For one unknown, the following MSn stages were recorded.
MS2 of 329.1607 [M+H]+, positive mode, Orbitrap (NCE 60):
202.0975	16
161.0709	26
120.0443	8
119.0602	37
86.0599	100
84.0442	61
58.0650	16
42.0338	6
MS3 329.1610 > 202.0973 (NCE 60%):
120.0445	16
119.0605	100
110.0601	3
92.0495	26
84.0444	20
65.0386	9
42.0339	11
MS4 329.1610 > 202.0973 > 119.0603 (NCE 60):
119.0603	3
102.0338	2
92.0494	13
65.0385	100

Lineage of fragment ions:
C17H21N4O3+ -(C6H9NO2)-> C11H12N3O+
- Formula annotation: C17H20N4O3
- Tentative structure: Cc1cc(=O)nc(-c2ccc(NC(=O)CC3COCCN3)cc2)[nH]1
- Annotated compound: N-[4-(4-methyl-6-oxo-1,6-dihydropyrimidin-2-yl)phenyl]-2-(morpholin-3-yl)acetamide
